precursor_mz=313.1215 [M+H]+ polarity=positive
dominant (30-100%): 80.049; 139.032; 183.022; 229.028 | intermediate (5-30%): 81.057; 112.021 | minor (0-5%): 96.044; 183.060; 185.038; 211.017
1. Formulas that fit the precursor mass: C17H17ClN4 (+0.2 ppm), C14H20N2O4S (-0.5 ppm), C13H22ClFO5 (+0.8 ppm), C12H14F2N6O2 (-1.3 ppm); 24 CHNOPSFCl formulas within 5 ppm
2. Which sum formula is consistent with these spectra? C14H20N2O4S
3. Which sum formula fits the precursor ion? C14H21N2O4S+
4. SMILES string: CCOC(=O)c1nc2c(s1)CN(C(=O)OC(C)(C)C)CC2
5. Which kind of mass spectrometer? Orbitrap ID-X
6. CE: NCE 60%
